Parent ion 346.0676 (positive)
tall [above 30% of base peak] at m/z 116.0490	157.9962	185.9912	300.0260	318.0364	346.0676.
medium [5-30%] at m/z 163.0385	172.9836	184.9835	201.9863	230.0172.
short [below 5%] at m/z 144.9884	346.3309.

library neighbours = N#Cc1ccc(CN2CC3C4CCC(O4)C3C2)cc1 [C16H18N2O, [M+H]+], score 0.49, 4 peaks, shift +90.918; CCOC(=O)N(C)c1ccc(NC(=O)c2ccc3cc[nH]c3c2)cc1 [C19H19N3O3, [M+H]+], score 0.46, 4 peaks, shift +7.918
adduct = [M+H]+
neutral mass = 345.0606
formula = C16H15N3O2S2
smiles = CCOC(=O)c1cnc(SC)nc1SCc1ccc(C#N)cc1
name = ethyl 4-[(4-cyanobenzyl)sulfanyl]-2-(methylsulfanyl)-5-pyrimidinecarboxylate
instrument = Orbitrap ID-X
collision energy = NCE 30%
